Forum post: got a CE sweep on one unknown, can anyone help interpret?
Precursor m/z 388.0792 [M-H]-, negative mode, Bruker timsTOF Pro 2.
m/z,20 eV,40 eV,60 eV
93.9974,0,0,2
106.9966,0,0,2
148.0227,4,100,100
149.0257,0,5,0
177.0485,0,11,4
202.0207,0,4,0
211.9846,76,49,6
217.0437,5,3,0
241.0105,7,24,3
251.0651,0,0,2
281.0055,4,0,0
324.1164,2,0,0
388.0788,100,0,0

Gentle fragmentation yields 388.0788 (C18H18N3O3S2-) as the main ion, while stronger fragmentation makes 148.0227 (C8H6NS-) the main ion.
{"formula": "C18H19N3O3S2", "smiles": "Cc1ccc(NC(=O)CN(C)S(=O)(=O)c2ccc3nc(C)sc3c2)cc1", "name": "2-(N-methyl-2-methyl-1,3-benzothiazole-6-sulfonamido)-N-(4-methylphenyl)acetamide"}
